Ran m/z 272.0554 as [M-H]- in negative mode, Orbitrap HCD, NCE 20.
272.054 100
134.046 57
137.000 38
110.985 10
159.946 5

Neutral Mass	273.0627
Formula	C8H12N5O4P
Class	Imidazopyrimidines / Purines and purine derivatives
Smiles	Nc1ncnc2c1ncn2CCOCP(=O)(O)O
Name	Adefovir
